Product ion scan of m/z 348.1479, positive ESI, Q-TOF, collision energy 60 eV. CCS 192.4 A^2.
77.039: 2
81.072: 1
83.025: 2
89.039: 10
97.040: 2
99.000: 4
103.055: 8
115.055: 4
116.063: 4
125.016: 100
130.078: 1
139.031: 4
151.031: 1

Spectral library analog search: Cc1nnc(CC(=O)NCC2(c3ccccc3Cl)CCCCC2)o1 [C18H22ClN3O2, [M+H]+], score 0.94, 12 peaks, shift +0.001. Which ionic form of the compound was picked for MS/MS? [M+H]+. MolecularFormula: C18H22ClN3O2. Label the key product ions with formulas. 125.016 C7H6Cl+; 103.055 C8H7+; 89.039 C7H5+. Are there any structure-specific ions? 125.016 = chlorobenzyl. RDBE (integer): 9. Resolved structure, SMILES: Cc1nnc(CC(=O)NC(c2cccc(Cl)c2)C2CCCCC2)o1.
